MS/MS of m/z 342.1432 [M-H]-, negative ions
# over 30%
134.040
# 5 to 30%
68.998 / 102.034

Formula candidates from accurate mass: C16H20F3N3O2 (-0.8 ppm), C14H31ClNO2PS (+0.9 ppm), C19H22FN3S (-4.0 ppm), C16H23F2N3OS (-7.3 ppm); 48 CHNOPSFCl formulas within 10 ppm
Give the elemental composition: C16H20F3N3O2
Major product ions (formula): 134.040 C8H5FN-, 102.034 C7H4N-
Structure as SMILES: O=C(NCCCN1CCCC1=O)NC(c1ccccc1)C(F)(F)F
Compound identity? 3-[3-(2-oxopyrrolidin-1-yl)propyl]-1-(2,2,2-trifluoro-1-phenylethyl)urea
Which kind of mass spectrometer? Bruker timsTOF Pro 2
Which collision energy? 40 eV
CCS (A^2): 176.2
